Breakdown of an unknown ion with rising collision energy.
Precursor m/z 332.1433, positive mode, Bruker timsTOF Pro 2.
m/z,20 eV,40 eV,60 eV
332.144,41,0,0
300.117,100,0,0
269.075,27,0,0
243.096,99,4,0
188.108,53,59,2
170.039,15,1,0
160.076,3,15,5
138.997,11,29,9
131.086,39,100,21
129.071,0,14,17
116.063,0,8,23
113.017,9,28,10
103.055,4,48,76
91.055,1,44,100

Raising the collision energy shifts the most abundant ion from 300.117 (C16H18N3OS+) to 91.055 (C7H7+).
ADDUCT	[M+H]+
FRAGMENTS	300.117 C16H18N3OS+; 269.075 C15H13N2OS+; 188.108 C12H14NO+; 170.039 C6H8N3OS+; 160.076 C10H10NO+; 138.997 C5H3N2OS+; 131.086 C10H11+; 129.071 C10H9+
FORMULA	C17H21N3O2S
SMILES	COCc1csc(NC(=O)N(C)CC2(c3ccccc3)CC2)n1
